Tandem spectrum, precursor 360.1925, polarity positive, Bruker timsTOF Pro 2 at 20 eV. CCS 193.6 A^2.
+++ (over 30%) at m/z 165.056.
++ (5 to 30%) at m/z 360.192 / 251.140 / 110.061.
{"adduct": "[M+H]+", "neutral_mass": "359.1845", "precursor_ion": "C19H26N3O4+", "fragments": "251.140 C13H19N2O3+, 165.056 C9H9O3+, 110.061 C6H8NO+", "formula": "C19H25N3O4", "rdbe": "9", "groups": "amide, methoxy, tertiary amine, benzene ring, piperazine", "smiles": "COc1ccc(C(=O)N2CCN(Cc3c(C)noc3C)CC2)cc1OC"}
